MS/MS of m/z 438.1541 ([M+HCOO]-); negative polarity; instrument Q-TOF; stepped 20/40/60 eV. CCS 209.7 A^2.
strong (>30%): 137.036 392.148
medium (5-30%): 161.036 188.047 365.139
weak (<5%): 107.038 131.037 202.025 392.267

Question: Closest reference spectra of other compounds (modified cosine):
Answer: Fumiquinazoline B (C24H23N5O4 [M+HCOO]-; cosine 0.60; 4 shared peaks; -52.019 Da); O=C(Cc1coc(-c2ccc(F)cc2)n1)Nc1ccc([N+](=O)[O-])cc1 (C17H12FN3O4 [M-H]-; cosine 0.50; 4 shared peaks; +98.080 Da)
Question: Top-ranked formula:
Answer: C19H19N7O3
Question: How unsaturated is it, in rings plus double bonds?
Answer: 14
Question: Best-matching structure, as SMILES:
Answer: O=C(NC1CCN(c2ncccn2)CC1)c1cnn(-c2ccc([N+](=O)[O-])cc2)c1
Question: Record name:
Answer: 1-(4-nitrophenyl)-N-[1-(pyrimidin-2-yl)piperidin-4-yl]-1H-pyrazole-4-carboxamide
